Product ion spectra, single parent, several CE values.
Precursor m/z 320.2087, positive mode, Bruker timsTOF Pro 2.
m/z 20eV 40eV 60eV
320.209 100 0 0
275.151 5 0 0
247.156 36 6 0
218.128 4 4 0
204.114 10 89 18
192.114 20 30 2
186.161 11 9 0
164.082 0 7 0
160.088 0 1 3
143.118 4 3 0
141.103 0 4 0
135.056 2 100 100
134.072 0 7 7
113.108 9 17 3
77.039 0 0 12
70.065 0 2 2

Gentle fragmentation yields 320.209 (C16H26N5O2+) as the main ion, while stronger fragmentation makes 135.056 (C7H7N2O+) the main ion.
The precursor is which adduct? [M+H]+. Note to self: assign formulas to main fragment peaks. 247.156 C13H19N4O+; 204.114 C11H14N3O+; 192.114 C10H14N3O+; 186.161 C9H20N3O+; 135.056 C7H7N2O+; 113.108 C6H13N2+. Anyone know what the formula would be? C16H25N5O2. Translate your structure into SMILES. CCNC(=O)CN1CCCN(C(=O)c2n[nH]c3c2CCC3)CC1. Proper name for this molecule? 2-(4-{1H,4H,5H,6H-cyclopenta[c]pyrazole-3-carbonyl}-1,4-diazepan-1-yl)-N-ethylacetamide.
